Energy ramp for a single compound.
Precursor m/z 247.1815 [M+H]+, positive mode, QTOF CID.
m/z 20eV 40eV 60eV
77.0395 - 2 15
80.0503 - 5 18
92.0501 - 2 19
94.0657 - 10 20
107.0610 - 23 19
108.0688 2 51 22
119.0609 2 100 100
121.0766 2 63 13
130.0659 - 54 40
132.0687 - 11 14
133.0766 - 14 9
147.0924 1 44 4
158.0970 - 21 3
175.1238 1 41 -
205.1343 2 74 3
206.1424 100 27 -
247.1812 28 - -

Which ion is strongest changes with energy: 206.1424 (C12H18N2O+) at the low end, 119.0609 (C7H7N2+) at the high end.
1. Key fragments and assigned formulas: 206.1424 C12H18N2O+; 205.1343 C12H17N2O+; 175.1238 C11H15N2+; 158.0970 C11H12N+; 147.0924 C9H11N2+; 133.0766 C8H9N2+; 132.0687 C8H8N2+; 130.0659 C9H8N+
2. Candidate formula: C15H22N2O
3. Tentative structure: C(O)C1CCN(c2ccccc2NCC=C)CC1
